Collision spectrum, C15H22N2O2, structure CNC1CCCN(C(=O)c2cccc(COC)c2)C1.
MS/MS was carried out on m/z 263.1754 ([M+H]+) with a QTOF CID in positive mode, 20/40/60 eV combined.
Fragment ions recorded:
-----
77.0387=50
84.0808=21
89.0387=645
91.0545=103
119.0496=82
121.0651=178
149.0604=999
232.1338=439
263.1760=242
-----
